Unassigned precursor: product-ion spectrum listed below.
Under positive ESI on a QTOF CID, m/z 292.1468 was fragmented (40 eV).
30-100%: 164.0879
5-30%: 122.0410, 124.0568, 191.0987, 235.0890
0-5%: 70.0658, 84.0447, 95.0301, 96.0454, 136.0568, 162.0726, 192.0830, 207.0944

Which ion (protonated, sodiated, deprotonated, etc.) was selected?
[M+H]+
Which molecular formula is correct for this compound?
C15H18FN3O2
Canonical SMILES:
O=C(NC1CCCN(c2cccc(F)c2)C1=O)N1CCC1
